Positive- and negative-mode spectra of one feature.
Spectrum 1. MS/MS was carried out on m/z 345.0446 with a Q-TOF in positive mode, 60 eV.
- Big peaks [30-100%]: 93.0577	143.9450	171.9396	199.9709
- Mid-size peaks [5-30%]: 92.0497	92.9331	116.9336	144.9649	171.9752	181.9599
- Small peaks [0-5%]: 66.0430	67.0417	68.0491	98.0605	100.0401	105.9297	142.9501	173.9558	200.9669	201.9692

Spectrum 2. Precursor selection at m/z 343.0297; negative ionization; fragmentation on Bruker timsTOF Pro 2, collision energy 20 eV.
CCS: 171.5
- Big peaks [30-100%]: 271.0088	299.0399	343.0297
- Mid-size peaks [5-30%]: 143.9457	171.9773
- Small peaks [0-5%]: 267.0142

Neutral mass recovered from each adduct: 344.0373 from 345.0446 as [M+H]+, 344.0370 from 343.0297 as [M-H]-.
{"formula": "C13H17BrN2O4", "fragments": "from the [M-H]- precursor, 299.0399 C12H16BrN2O2-, 271.0088 C10H12BrN2O2-, 171.9773 C6H7BrN-, 143.9457 C4H3BrN-", "smiles": "CCn1cc(Br)cc1C(=O)N1CCC(OC)(C(=O)O)C1"}
